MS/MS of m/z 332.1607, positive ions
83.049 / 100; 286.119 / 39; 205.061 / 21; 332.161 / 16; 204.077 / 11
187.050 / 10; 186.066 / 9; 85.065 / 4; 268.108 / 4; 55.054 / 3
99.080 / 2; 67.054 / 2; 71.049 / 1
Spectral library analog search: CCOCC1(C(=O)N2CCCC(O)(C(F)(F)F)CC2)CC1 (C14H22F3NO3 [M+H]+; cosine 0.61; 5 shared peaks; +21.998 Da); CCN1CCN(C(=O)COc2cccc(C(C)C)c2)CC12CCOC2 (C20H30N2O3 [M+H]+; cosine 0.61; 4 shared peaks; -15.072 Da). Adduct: [M+H]+. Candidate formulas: C9H23ClFN7O3 (-0.2 ppm), C17H21N3O4 (+0.7 ppm), C9H25N5O6S (+2.6 ppm), C10H18F5N7 (-2.9 ppm); 23 CHNOPSFCl formulas within 5 ppm. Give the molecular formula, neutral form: C17H21N3O4. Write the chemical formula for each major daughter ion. 286.119 C15H16N3O3+, 268.108 C15H14N3O2+, 204.077 C10H10N3O2+, 187.050 C10H7N2O2+, 186.066 C10H8N3O+, 85.065 C5H9O+, 83.049 C5H7O+, 55.054 C4H7+. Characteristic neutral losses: C2H6O (ethanol) to 286.119. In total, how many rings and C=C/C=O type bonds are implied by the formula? 9. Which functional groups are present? amide; pyridine; pyrimidine. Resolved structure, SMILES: CCOC1COCCC1NC(=O)c1cccn2c(=O)cc(C)nc12. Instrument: Orbitrap ID-X. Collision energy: NCE 30%.
